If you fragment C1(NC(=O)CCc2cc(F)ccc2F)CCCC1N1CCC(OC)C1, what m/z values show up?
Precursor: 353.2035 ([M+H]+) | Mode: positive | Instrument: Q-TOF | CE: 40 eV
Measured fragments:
**ABUNDANT, above 30% of base peak** 84.0812	141.0516	186.0734	252.1202
**LESS ABUNDANT, 5-30%** 67.0547	127.0354	168.1386	169.0467
**LOW ABUNDANCE, below 5%** 102.0919	121.0458	123.0603
Ion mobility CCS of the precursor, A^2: 177.3
